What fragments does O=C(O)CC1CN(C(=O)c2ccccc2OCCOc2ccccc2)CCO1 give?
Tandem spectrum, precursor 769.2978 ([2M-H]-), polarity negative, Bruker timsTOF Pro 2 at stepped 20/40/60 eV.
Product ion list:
93.0354 ... 28 C6H5O-; 137.0240 ... 3 C7H5O3-; 163.0405 ... 2 C9H7O3-; 257.0820 ... 9 C15H13O4-; 290.1050 ... 2 C15H16NO5-; 384.1470 ... 100 C21H22NO6-
